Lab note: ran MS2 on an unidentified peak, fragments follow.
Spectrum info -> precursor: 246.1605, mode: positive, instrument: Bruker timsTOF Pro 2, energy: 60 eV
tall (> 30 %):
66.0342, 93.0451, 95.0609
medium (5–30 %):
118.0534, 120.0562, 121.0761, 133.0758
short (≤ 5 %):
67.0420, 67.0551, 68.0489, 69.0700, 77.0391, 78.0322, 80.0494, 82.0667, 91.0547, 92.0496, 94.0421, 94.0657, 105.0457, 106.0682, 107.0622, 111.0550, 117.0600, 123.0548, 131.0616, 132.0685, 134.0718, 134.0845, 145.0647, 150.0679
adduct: [M+H]+
formula: C14H19N3O
smiles: Cc1cnc(C(=O)N(C2CCCC2)C2CC2)cn1
